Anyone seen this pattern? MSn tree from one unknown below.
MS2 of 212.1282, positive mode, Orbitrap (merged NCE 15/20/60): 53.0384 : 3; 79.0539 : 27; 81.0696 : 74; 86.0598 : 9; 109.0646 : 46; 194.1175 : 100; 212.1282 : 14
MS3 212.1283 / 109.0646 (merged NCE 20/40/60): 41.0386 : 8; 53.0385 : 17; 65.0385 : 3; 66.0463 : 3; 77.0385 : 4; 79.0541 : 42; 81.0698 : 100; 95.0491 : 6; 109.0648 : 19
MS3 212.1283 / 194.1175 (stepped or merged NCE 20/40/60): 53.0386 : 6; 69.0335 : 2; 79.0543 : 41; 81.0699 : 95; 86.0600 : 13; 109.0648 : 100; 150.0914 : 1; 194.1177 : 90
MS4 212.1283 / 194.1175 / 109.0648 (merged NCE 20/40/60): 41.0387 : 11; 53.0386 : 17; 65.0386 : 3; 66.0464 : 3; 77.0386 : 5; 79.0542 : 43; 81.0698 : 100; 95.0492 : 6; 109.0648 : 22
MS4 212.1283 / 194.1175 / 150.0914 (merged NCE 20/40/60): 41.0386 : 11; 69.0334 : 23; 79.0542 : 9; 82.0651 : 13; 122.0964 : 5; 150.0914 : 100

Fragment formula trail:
C11H18NO3+, minus C4H9NO2 gives C7H9O+
C11H18NO3+, minus H2O gives C11H16NO2+, minus C4H7NO gives C7H9O+
C11H18NO3+, minus H2O gives C11H16NO2+, minus C2H4O gives C9H12NO+
{"adduct": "[M+H]+", "formula": "C11H17NO3", "smiles": "O=C(O)C1CCCCC1N1CCCC1=O"}
